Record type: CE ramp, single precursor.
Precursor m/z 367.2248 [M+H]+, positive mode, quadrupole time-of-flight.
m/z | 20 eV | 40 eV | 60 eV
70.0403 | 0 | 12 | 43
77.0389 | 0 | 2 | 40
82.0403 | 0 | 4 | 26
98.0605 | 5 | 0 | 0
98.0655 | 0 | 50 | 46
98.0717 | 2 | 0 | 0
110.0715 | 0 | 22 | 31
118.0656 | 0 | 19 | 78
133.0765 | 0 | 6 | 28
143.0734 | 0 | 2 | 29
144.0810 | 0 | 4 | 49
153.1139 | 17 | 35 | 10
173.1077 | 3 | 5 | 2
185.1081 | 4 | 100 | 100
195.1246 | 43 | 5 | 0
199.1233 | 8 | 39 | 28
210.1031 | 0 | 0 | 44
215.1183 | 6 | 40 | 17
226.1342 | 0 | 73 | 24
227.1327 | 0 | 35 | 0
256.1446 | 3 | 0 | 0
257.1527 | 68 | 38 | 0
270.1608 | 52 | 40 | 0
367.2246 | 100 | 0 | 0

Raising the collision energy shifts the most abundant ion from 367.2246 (C20H27N6O+) to 185.1081 (C12H13N2+).
Fragment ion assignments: 270.1608 C16H20N3O+, 257.1527 C13H17N6+, 226.1342 C14H16N3+, 215.1183 C13H15N2O+, 210.1031 C13H12N3+, 199.1233 C13H15N2+, 195.1246 C9H15N4O+, 185.1081 C12H13N2+. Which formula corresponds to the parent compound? C20H26N6O. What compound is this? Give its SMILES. CCn1ncnc1CN1CCOCC1c1c(C)nn(-c2ccccc2)c1C.
